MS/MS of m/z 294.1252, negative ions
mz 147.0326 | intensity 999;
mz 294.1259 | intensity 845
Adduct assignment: [M-H]-. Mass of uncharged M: 295.1321. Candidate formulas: C8H19FN7O2P (+1.0 ppm), C17H17N3O2 (+1.4 ppm), C12H20F3N3S (-1.8 ppm), C10H22FN5S2 (+8.2 ppm); 23 CHNOPSFCl formulas within 10 ppm. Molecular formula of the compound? C17H17N3O2. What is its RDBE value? 11. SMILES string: Oc1ccc2nc(CN3CCC(c4cccnc4)C3)oc2c1. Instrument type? Bruker timsTOF Pro 2. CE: stepped 20/40/60 eV. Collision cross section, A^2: 175.4.
